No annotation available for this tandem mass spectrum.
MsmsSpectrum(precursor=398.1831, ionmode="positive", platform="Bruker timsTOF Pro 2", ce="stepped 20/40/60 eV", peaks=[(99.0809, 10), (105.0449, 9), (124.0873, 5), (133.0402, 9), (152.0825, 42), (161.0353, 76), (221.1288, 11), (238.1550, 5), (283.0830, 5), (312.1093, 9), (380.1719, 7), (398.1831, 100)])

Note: [M+H]+ assumed; M = 398.1831 - 1.0073 = 397.1758 Da.
Considering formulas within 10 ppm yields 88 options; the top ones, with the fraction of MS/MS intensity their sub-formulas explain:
C20H23N5O4 +2.1 ppm, 100%
C18H28N3O5P -2.1 ppm, 100%
C19H28ClN3O4 -2.5 ppm, 100%
C15H24ClN9O2 +4.2 ppm, 100%
Equal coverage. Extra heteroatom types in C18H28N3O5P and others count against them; C20H23N5O4 stands (+2.1 ppm, RDBE 12).
My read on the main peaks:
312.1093 C15H14N5O3+, loss of C5H10O
221.1288 C12H17N2O2+, loss of C8H7N3O2
161.0353 C8H5N2O2+, loss of C12H19N3O2
152.0825 C7H10N3O+, loss of C13H14N2O3
133.0402 C7H5N2O+, loss of C13H19N3O3
105.0449 C6H5N2+, loss of C14H19N3O4
99.0809 C6H11O+, loss of C14H13N5O3
Observed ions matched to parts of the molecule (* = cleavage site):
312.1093 *CN1CC(c2noc(-c3cccc4[nH]c(=O)[nH]c34)n2)CCC1=O
133.0402 *c1cccc2[nH]c(=O)[nH]c12
99.0809 *CC1CCOCC1
So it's O=C1CCC(c2noc(-c3cccc4[nH]c(=O)[nH]c34)n2)CN1CC1CCOCC1, which fits C20H23N5O4.
